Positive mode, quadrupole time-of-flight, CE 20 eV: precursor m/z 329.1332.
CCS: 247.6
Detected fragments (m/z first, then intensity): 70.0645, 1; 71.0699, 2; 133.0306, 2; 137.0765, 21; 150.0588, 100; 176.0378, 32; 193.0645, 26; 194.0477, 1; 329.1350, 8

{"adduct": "[M+H]+", "formula": "C15H21FN2O3S", "smiles": "Cc1ccc(C(C)NC(=O)N2CCC(S(C)(=O)=O)C2)cc1F"}
